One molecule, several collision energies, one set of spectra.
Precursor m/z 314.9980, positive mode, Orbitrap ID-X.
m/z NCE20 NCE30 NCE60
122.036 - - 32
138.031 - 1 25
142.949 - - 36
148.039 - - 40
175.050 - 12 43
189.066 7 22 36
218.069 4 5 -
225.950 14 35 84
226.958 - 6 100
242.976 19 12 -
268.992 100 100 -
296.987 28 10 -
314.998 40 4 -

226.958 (C8H6BrNO2+) becomes the base peak at high energy, while 268.992 (C10H10BrN2O2+) holds that role at low energy.
Question: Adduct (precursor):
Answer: [M+H]+
Question: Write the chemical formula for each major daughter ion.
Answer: 296.987 C11H10BrN2O3+, 268.992 C10H10BrN2O2+, 242.976 C8H8BrN2O2+, 226.958 C8H6BrNO2+, 225.950 C8H5BrNO2+, 189.066 C10H9N2O2+, 175.050 C9H7N2O2+, 148.039 C8H6NO2+
Question: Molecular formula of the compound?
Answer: C11H11BrN2O4
Question: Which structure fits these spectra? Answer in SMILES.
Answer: CC(O)C(=O)NN=Cc1cc2c(cc1Br)OCO2
